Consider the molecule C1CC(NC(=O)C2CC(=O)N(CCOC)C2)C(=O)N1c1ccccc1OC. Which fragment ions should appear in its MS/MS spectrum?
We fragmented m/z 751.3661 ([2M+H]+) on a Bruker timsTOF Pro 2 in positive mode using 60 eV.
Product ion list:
{88.074, 7} [C4H10NO+]
{110.062, 5} [C6H8NO+]
{136.076, 30} [C8H10NO+]
{162.091, 17} [C10H12NO+]
{190.087, 21} [C11H12NO2+]
{207.114, 54} [C11H15N2O2+]
{235.108, 3} [C12H15N2O3+]
{261.124, 9} [C14H17N2O3+]
{289.119, 96} [C15H17N2O4+]
{344.162, 100} [C18H22N3O4+]
{376.186, 16} [C19H26N3O5+]
Ion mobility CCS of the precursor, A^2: 263.9
